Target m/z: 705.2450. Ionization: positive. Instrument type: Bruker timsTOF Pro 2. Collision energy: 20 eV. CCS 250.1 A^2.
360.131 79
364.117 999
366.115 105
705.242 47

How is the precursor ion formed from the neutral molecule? [2M+Na]+. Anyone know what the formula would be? C14H22F3NO3S. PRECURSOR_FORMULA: C28H44F6N2NaO6S2+.
